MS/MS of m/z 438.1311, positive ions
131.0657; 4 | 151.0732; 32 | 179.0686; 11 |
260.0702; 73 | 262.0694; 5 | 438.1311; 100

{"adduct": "[M+H]+", "candidate_formulas": "C17H22F3N3O5S (+1.4 ppm), C19H24Cl2F3N3O (-2.4 ppm), C15H16FN9O6 (+7.0 ppm), C16H24ClN3O9 (+8.5 ppm), C26H19N3O2S (+9.2 ppm); 232 CHNOPSFCl formulas within 10 ppm", "formula": "C17H22F3N3O5S", "smiles": "NC(=O)c1ccc(S(=O)(=O)N2CCN(C(=O)C3CCCC(C(F)(F)F)C3)CC2)o1", "instrument": "Bruker timsTOF Pro 2", "collision_energy": "20 eV", "ccs": "185.3"}
